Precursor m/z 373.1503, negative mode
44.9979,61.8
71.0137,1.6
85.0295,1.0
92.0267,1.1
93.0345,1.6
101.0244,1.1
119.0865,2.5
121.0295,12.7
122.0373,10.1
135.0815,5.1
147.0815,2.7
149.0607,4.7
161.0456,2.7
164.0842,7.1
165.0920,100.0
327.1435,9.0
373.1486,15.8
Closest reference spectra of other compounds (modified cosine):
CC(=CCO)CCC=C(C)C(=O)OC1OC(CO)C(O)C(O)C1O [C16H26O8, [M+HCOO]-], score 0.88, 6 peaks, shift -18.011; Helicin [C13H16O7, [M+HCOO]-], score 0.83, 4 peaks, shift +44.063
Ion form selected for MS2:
[M+HCOO]-
Formulas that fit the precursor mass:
C16H24O7 (-0.3 ppm), C12H29ClN4S2 (-0.4 ppm), C10H25FN6OS2 (+1.7 ppm), C13H25FO8 (-3.8 ppm); 25 CHNOPSFCl formulas within 5 ppm
Suggest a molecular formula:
C16H24O7
Groups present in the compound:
alcohol; glycoside; benzene ring
Inferred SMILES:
CC(C)c1ccc(CO)cc1OC1OC(CO)C(O)C(O)C1O
Record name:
5-(Hydroxymethyl)-2-(propan-2-yl)phenyl beta-D-glucopyranoside
Instrument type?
Orbitrap ID-X, MSn scans merged into one pseudo-MS2
CE:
stepped or merged NCE 15/20/40/60
